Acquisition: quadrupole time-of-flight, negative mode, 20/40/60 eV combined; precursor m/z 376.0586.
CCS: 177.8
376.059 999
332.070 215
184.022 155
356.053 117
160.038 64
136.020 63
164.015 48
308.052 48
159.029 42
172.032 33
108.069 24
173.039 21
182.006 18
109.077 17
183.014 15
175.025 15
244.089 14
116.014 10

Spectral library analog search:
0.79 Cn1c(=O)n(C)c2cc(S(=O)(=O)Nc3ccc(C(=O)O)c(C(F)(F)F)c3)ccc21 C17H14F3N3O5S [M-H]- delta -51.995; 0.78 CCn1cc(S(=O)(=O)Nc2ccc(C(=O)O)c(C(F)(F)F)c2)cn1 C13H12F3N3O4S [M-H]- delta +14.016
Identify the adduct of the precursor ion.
[M-H]-
What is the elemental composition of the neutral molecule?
C14H14F3N3O4S
Can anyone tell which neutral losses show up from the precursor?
FH (hydrogen fluoride) to 356.053; CO2 (carbon dioxide) to 332.070
Putative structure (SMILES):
Cc1nn(C)c(C)c1S(=O)(=O)Nc1ccc(C(=O)O)c(C(F)(F)F)c1
What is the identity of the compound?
2-(trifluoromethyl)-4-(1,3,5-trimethyl-1H-pyrazole-4-sulfonamido)benzoic acid
